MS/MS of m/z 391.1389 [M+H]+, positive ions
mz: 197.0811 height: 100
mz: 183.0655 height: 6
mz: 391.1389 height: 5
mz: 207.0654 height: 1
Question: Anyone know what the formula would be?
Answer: C20H22O8
Question: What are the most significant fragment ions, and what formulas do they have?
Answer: 197.0811 C10H13O4+; 183.0655 C9H11O4+
Question: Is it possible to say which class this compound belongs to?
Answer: Isoflavonoids / Furanoisoflavonoids
Question: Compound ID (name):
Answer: challenge-224
Question: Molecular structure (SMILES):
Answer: COc1cc2c(c(OC)c1OC)OCC1c3cc(O)c(OC)c(OC)c3OC21
Question: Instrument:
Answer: Orbitrap ID-X
Question: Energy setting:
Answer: 15% (normalized)
